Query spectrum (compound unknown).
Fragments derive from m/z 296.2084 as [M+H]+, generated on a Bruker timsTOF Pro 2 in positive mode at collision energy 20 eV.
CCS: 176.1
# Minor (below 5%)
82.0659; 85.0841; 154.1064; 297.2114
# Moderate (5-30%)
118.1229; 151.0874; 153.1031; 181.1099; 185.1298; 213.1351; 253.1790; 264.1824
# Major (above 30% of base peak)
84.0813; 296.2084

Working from [M+H]+: M = 296.2084 - 1.0073 = 295.2011 Da.
Candidates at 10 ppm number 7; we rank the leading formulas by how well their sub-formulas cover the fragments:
C14H25N5O2 +1.0 ppm, 96%
C12H30N3O3P -4.6 ppm, 78%
C9H26ClN9 +3.9 ppm, 71%
C11H26FN5O3 -2.9 ppm, 67%
C12H24F3N5 +9.3 ppm, 53%
The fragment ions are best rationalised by C14H25N5O2 (delta +1.0 ppm, RDBE 5).
Reading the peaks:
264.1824 C13H22N5O+, loss of methanol (CH4O)
213.1351 C9H17N4O2+, loss of C5H9N
181.1099 C8H13N4O+, loss of C6H13NO
118.1229 C6H16NO+, loss of C8H10N4O
84.0813 C5H10N+, loss of C9H16N4O2; tetrahydropyridinium (piperidine type)
Suggested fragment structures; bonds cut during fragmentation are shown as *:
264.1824 *CC(NC(=O)c1cn(C2CCNCC2)nn1)C(C)C
213.1351 *n1cc(C(=O)NC(COC)C(C)C)nn1
181.1099 *C(=O)c1cn(C2CCNCC2)nn1
118.1229 *NC(COC)C(C)C
So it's COCC(NC(=O)c1cn(C2CCNCC2)nn1)C(C)C, which fits C14H25N5O2.
